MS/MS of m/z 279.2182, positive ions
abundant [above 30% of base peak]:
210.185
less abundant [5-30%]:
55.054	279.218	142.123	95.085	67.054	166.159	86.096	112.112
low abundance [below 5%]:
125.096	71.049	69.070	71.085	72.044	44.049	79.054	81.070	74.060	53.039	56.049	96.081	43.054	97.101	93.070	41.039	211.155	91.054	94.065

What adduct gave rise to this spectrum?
[M+H]+
Molecular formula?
C15H26N4O
Top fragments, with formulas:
210.185 C13H24NO+; 142.123 C8H16NO+; 55.054 C4H7+
SMILES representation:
CC(NC1CCOC2(CCC2)C1)C(C)(C)n1cncn1
MS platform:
Orbitrap ID-X, MSn scans merged into one pseudo-MS2
CE:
stepped or merged NCE 20/30/40/60
